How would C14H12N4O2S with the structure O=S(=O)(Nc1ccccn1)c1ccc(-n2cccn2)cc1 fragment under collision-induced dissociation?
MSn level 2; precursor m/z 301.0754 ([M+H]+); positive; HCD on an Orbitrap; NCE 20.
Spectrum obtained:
m/z = 94.052; I = 38; ion = C5H6N2+
m/z = 143.060; I = 61; ion = C9H7N2+
m/z = 145.076; I = 22; ion = C9H9N2+
m/z = 159.055; I = 82
m/z = 171.066; I = 27
m/z = 207.022; I = 553; ion = C9H7N2O2S+
m/z = 235.098; I = 154
m/z = 301.075; I = 999; ion = C14H13N4O2S+
